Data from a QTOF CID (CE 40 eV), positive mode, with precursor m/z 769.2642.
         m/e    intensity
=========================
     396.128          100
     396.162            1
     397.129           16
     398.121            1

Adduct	[2M+Na]+
Neutral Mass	373.1373
Formula	C18H20FN5OS
